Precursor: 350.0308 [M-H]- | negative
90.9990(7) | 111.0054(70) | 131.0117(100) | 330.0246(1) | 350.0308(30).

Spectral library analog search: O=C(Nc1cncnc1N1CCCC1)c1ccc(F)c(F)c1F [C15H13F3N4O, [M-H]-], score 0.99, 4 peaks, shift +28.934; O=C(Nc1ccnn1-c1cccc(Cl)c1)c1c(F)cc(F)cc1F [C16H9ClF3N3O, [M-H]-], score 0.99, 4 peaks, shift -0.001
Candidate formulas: C16H9ClF3N3O (-1.6 ppm), C13H18ClNO4S2 (+4.3 ppm), C9H11F5N3O4P (-7.6 ppm); 115 CHNOPSFCl formulas within 10 ppm
Neutral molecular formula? C16H9ClF3N3O
Structural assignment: O=C(Nc1ccnn1-c1ccc(Cl)cc1)c1c(F)cc(F)cc1F
Instrument: Bruker timsTOF Pro 2
CE: stepped 20/40/60 eV
CCS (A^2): 173.4
